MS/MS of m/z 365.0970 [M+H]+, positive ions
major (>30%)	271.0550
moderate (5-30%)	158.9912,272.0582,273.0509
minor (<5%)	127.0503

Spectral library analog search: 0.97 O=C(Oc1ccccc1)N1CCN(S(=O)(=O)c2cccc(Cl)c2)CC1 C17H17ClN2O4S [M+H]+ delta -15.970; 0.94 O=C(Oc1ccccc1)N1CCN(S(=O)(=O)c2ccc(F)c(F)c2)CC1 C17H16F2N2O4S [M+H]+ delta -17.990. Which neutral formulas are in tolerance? C17H14F6O2 (-0.2 ppm), C17H17FN2O4S (+1.1 ppm), C22H14F2O3 (-3.8 ppm), C10H17F4N4O4P (-7.2 ppm); 138 CHNOPSFCl formulas within 10 ppm. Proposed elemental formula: C17H17FN2O4S. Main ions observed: 271.0550 C11H12FN2O3S+, 158.9912 C6H4FO2S+. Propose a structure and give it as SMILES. C1CN(S(=O)(=O)c2ccc(F)cc2)CCN1C(=O)Oc1ccccc1. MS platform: Bruker timsTOF Pro 2. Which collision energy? 20 eV. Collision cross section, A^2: 179.7.
